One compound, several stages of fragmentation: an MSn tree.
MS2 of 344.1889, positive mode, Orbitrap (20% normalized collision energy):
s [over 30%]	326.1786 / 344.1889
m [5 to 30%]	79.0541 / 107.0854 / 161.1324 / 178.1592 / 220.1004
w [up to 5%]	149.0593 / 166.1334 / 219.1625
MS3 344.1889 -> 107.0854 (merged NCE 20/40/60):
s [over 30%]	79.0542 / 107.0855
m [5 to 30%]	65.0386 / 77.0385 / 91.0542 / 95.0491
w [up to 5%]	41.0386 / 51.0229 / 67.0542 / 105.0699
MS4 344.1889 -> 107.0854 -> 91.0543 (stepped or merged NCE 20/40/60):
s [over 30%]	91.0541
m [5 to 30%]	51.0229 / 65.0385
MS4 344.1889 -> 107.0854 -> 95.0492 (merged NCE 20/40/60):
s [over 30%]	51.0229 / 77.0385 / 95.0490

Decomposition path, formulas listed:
C17H30NO4S+ -(C9H19NO4S)-> C8H11+ -(CH4)-> C7H7+
{"adduct": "[M+H]+", "formula": "C17H29NO4S", "smiles": "S(=O)(=O)(CC(=O)N1CC(C)(C)OC2(CC3CCC2C3)C1)C(C)C"}
